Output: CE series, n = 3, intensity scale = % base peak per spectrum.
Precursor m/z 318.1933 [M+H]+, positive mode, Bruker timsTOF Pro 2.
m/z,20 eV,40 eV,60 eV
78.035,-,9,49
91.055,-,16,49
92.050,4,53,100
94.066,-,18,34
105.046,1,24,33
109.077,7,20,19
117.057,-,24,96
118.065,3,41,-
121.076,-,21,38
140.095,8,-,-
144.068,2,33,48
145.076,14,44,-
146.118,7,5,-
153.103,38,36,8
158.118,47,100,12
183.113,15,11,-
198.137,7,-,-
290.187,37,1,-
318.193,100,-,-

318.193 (C16H24N5O2+) dominates at low energy and 92.050 (C6H6N+) at high energy.
1. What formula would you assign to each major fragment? 158.118 C8H16NO2+, 94.066 C6H8N+, 92.050 C6H6N+, 78.035 C5H4N+
2. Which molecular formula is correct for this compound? C16H23N5O2
3. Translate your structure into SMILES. COCC1CC(OC)CN1Cc1cn(Cc2cccnc2)nn1
